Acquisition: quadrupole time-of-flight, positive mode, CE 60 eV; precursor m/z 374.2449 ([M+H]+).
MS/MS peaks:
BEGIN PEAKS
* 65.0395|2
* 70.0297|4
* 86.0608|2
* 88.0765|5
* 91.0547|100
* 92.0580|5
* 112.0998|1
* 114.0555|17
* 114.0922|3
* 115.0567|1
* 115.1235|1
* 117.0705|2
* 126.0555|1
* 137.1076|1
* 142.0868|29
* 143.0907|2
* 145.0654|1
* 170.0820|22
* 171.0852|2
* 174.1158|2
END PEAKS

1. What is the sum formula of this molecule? C21H31N3O3
2. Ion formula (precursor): C21H32N3O3+
3. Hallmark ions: 91.0547 = benzyl/tropylium
4. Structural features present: amide, tertiary amine, benzene ring, piperazine, morpholine
5. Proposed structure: CCC1CN(C(=O)CCC(=O)N2CCOCC2)CCN1Cc1ccccc1
